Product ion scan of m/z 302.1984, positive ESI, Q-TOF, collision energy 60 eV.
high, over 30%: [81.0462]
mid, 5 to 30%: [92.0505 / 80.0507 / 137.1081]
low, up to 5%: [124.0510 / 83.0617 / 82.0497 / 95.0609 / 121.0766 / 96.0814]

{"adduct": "[M+H]+", "neutral_mass": "301.1903", "precursor_ion": "C16H24N5O+", "fragments": "137.1081 C8H13N2+, 124.0510 C5H6N3O+, 92.0505 C6H6N+, 81.0462 C4H5N2+, 80.0507 C5H6N+", "formula": "C16H23N5O", "rdbe": "8", "groups": "urea; pyridine; imidazole", "smiles": "CC(C)Cn1ccnc1CNC(=O)N(C)Cc1ccncc1"}
